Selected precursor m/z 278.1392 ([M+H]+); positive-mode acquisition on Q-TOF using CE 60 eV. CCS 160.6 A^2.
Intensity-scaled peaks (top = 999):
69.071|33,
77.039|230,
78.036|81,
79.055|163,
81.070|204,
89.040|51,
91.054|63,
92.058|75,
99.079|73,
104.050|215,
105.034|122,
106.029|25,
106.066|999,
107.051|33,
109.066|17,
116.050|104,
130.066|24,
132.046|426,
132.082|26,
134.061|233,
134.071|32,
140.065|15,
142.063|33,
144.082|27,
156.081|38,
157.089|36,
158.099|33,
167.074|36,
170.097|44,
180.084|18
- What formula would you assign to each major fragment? 134.061 C8H8NO+, 132.046 C8H6NO+, 106.066 C7H8N+
- Fingerprint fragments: 91.054 = benzyl/tropylium, 77.039 = phenyl
- Formula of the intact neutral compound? C15H19NO4
- Anyone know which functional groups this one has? carboxylic acid, amide, benzene ring
- Tentative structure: c1(NC(=O)C2OC(C)CC2C)ccccc1CC(=O)O
- Identify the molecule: 2-[2-(3,5-dimethyloxolane-2-amido)phenyl]acetic acid
